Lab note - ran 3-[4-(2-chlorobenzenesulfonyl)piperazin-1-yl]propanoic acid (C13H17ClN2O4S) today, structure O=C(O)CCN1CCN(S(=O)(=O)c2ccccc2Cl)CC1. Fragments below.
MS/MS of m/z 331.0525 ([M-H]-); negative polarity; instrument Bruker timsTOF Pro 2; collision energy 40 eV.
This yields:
Weak (≤ 5 %)	118.0297
Medium (5–30 %)	63.9635,64.9715,126.0110,140.9991,141.0015,149.0422
Strong (> 30 %)	149.0387,174.9618,189.9730,259.0321
